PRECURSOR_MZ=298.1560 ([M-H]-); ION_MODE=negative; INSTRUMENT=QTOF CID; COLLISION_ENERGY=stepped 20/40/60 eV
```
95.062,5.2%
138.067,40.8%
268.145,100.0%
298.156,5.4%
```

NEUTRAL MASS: 299.1634
FORMULA: C17H21N3O2
FRAGMENTS: 268.145 C16H18N3O-; 138.067 C6H8N3O-; 95.062 C5H7N2-
SMILES: Cc1[nH]nc(C(=O)N2CCC(CO)(c3ccccc3)C2)c1C
